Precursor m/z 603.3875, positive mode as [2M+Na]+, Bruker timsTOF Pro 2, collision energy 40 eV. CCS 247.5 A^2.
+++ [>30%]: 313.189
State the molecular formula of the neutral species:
C17H26N2O2
Assign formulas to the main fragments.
313.189 C17H26N2NaO2+
